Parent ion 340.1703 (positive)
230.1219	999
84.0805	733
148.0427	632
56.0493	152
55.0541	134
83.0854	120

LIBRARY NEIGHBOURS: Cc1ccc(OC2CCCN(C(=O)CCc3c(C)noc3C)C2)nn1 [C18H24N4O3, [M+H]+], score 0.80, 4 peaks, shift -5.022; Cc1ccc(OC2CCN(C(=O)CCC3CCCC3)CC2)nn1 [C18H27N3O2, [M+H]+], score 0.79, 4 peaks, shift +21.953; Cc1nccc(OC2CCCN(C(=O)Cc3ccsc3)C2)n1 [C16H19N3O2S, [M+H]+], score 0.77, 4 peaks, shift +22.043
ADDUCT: [M+H]+
FORMULA: C16H25N3O3S
SMILES: Cc1ccc(OC2CCCN(S(=O)(=O)C3CCCCC3)C2)nn1
INSTRUMENT: Orbitrap ID-X
COLLISION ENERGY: stepped or merged NCE 15/20/60
